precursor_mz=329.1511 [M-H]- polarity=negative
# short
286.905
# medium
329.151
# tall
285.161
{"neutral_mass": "330.1580", "candidate_formulas": "C18H22N2O4 (+1.3 ppm), C15H29ClF2OS (-3.6 ppm), C13H22F4N2O3 (+5.2 ppm), C11H27N2O7P (+8.4 ppm); 48 CHNOPSFCl formulas within 10 ppm", "formula": "C18H22N2O4", "fragments": "285.161 C17H21N2O2-", "smiles": "COc1cccc(C2CCN(Cc3nc(C(=O)O)co3)C2(C)C)c1", "instrument": "Bruker timsTOF Pro 2", "collision_energy": "20 eV", "ccs": "193.7"}
